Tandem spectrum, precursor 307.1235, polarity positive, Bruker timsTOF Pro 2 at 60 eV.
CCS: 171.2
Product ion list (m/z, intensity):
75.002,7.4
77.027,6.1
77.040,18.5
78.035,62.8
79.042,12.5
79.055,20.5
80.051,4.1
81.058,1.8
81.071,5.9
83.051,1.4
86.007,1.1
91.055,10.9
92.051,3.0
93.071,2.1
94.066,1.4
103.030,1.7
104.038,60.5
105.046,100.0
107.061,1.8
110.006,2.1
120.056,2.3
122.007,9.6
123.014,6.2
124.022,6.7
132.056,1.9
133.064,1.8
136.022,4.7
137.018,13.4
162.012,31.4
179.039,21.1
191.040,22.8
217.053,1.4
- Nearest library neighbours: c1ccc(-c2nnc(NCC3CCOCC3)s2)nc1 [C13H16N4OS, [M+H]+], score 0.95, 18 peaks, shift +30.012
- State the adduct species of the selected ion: [M+H]+
- what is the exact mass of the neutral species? 306.1150
- Candidate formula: C14H18N4O2S
- Which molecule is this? [4-({[5-(pyridin-2-yl)-1,3,4-thiadiazol-2-yl]amino}methyl)oxan-4-yl]methanol
- Which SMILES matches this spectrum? OCC1(CNc2nnc(-c3ccccn3)s2)CCOCC1
